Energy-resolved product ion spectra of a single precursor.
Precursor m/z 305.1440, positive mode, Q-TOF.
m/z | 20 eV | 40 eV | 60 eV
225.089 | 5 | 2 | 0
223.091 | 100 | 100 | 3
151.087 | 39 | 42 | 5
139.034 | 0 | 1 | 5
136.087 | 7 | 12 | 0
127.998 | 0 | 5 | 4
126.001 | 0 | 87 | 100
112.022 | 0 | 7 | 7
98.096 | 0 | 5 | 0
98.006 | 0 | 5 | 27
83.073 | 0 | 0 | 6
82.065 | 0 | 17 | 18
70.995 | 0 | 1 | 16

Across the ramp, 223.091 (C11H15N2OS+) is the base peak at the low end and 126.001 (C5H4NOS+) at the high end.
Precursor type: [M+H]+. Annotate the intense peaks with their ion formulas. 223.091 C11H15N2OS+, 136.087 C7H10N3+, 126.001 C5H4NOS+, 98.006 C4H4NS+, 82.065 C5H8N+. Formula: C15H20N4OS. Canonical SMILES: Cc1cnn(CC2CCCCN2C(=O)c2scnc2C)c1.
